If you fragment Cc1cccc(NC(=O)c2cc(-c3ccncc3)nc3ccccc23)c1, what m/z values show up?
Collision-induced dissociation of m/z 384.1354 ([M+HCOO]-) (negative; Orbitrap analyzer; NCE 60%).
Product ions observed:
strong (>30%): 205.0772 [C14H9N2-]
medium (5-30%): 204.0695 [C14H8N2-] 223.0879
weak (<5%): 249.0673
